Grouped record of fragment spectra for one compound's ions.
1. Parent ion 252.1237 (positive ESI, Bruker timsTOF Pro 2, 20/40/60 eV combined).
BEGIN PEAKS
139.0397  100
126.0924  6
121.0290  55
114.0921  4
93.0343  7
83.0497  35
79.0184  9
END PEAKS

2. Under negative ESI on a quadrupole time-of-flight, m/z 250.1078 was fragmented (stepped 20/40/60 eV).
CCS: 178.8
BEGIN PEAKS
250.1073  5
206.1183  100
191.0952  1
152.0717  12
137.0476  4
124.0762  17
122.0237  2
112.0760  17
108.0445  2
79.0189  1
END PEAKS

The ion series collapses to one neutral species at 251.1164 from 252.1237 as [M+H]+, 251.1151 from 250.1078 as [M-H]-.
Question: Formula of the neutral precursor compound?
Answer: C13H17NO4
Question: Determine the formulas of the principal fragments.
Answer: from the [M+H]+ precursor, 139.0397 C7H7O3+; 121.0290 C7H5O2+; 93.0343 C6H5O+; 83.0497 C5H7O+; 79.0184 C5H3O+
Question: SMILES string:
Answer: CN(Cc1cc(C(=O)O)c(C)o1)C(=O)C1CC1C
